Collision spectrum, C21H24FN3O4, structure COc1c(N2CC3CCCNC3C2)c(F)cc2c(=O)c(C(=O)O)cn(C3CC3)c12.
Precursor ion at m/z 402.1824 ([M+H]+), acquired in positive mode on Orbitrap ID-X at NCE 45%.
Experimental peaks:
mz: 110.096 261.103 231.093 96.080 234.080 246.080 220.064 245.072 98.096 247.088 259.088 217.077
height: 100 80 49 43 27 25 22 22 21 20 18 18
label: [C7H12N+] [C14H14FN2O2+] [C13H12FN2O+] [C6H10N+] [C12H11FN2O2+] [C13H11FN2O2+] [C11H9FN2O2+] [C13H10FN2O2+] [C6H12N+] [C13H12FN2O2+] [C14H12FN2O2+] [C12H10FN2O+]
